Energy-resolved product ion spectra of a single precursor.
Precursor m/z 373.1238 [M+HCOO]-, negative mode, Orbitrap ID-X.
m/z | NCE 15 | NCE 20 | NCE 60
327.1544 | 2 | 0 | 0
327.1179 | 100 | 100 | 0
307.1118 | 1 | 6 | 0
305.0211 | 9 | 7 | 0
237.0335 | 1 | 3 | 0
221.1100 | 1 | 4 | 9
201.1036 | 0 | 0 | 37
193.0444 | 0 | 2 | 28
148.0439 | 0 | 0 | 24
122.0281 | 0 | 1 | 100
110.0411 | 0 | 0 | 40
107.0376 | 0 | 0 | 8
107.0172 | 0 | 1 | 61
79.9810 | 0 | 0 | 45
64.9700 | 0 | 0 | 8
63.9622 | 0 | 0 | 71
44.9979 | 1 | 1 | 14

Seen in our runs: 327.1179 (C15H20FN2O3S-) tops the low-energy scan, 122.0281 (C3H8NO2S-) tops the high-energy scan.
{"fragments": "327.1179 C15H20FN2O3S-, 201.1036 C12H13N2O-, 148.0439 C5H10NO2S-, 122.0281 C3H8NO2S-, 110.0411 C6H5FN-, 107.0172 C3H7O2S-, 79.9810 H2NO2S-, 63.9622 O2S-", "formula": "C15H21FN2O3S", "smiles": "CCCS(=O)(=O)N1CCC(C(=O)Nc2ccccc2F)CC1"}
